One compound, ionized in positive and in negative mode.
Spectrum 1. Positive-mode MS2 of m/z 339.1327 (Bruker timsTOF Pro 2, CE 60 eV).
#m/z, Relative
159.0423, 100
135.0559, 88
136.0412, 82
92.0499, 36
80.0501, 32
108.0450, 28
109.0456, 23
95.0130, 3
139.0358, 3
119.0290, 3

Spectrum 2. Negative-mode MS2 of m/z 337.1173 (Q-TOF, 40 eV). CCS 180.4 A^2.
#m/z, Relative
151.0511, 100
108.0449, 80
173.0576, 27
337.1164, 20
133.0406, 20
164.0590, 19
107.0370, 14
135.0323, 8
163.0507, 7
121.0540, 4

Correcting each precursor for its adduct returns 338.1254 from 339.1327 as [M+H]+; 338.1246 from 337.1173 as [M-H]-.
- Candidate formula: C17H17F3N2O2
- Major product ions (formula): from the [M-H]- precursor, 173.0576 C9H8F3-, 164.0590 C8H8N2O2-, 151.0511 C7H7N2O2-, 133.0406 C7H5N2O-, 108.0449 C6H6NO-
- SMILES: Cc1cc(=O)c(C(=O)NCC(C)c2cccc(C(F)(F)F)c2)c[nH]1
